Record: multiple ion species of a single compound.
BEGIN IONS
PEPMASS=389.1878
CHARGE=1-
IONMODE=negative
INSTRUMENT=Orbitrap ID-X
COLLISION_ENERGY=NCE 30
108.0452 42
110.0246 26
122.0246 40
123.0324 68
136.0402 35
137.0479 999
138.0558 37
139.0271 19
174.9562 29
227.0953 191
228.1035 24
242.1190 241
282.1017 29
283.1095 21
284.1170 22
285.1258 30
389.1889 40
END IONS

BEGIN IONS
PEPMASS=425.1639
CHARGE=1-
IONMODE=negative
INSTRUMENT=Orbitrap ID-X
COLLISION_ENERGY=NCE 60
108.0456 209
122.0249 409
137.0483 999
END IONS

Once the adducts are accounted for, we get 390.1951 from 389.1878 as [M-H]-; 390.1945 from 425.1639 as [M+Cl]-.
{"formula": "C24H26N2O3", "fragments": "from the [M-H]- precursor, 242.1190 C15H16NO2-, 227.0953 C14H13NO2-, 137.0479 C7H7NO2-, 123.0324 C6H5NO2-, 108.0452 C6H6NO-", "smiles": "Cc1ccc(COc2cn(CC(=O)NCCc3ccccc3)c(C)cc2=O)cc1"}
